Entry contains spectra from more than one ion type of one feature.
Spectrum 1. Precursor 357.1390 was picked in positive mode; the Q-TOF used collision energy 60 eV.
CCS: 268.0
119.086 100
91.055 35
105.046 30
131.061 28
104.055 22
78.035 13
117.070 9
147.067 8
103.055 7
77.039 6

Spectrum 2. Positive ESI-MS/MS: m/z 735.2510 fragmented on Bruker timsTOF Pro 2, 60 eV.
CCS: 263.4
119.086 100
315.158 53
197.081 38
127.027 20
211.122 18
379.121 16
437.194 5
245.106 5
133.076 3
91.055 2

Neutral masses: 356.1317 from 357.1390 as [M+H]+, 356.1309 from 735.2510 as [2M+Na]+.
Give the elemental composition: C18H20N4O2S. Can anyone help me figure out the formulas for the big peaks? from the [2M+Na]+ precursor, 119.086 C9H11+. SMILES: CCn1c(-c2ccccn2)nnc1S(=O)(=O)Cc1ccc(C)c(C)c1. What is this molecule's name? 2-{5-[(3,4-dimethylphenyl)methanesulfonyl]-4-ethyl-4H-1,2,4-triazol-3-yl}pyridine.
